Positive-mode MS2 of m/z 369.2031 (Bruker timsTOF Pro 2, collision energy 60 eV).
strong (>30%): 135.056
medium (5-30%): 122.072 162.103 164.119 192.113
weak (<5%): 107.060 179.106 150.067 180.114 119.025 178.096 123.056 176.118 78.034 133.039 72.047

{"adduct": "[M+H]+", "formula": "C19H24N6O2", "groups": "aniline nitrogen; urea; pyridine; morpholine; pyrrolidine; pyrimidine", "name": "N-(6-methylpyridin-3-yl)-2-[2-(pyrrolidin-1-yl)pyrimidin-4-yl]morpholine-4-carboxamide", "smiles": "Cc1ccc(NC(=O)N2CCOC(c3ccnc(N4CCCC4)n3)C2)cn1"}
